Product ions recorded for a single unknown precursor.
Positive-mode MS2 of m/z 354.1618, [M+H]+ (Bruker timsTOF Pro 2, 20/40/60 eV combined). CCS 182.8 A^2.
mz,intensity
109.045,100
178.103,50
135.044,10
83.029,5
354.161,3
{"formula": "C20H20FN3O2", "smiles": "COc1ccc(-c2nc(CN(Cc3ccccc3F)C3CC3)no2)cc1"}
